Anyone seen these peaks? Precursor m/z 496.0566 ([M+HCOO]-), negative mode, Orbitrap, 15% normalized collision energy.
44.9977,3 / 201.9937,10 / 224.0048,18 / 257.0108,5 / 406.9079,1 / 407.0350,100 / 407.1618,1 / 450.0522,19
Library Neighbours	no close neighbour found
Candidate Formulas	C18H13ClF3N7S (-2.2 ppm), C13H19ClN7O5PS (-2.3 ppm), C15H16F3N5O4S2 (-2.6 ppm), C21H14N3O7P (+3.2 ppm), C16H22Cl2F3NO4S (-3.3 ppm); 176 CHNOPSFCl formulas within 5 ppm
Formula	C18H13ClF3N7S
Groups	thioether, benzene ring, trifluoromethyl, aryl chloride
Smiles	Cn1c(SCc2nnnn2-c2ccc(C(F)(F)F)cc2)nnc1-c1ccccc1Cl
